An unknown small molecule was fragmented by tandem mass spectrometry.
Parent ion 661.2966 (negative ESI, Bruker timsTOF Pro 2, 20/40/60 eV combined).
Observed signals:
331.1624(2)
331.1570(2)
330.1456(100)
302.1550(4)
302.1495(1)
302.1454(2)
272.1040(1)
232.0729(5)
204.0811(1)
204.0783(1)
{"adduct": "[2M-H]-", "formula": "C17H21N3O4", "smiles": "C1(N(C)C(=O)c2cnc3c(c2)NC(=O)CO3)CC(OC)C12CCC2"}
